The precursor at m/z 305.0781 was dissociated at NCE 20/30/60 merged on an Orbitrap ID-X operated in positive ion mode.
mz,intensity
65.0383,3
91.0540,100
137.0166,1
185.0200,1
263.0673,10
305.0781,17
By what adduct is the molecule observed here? [M+H]+
Anyone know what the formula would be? C15H16N2OS2
Top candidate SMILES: CSc1nc(=S)n(Cc2ccccc2)c(C)c1C(C)=O
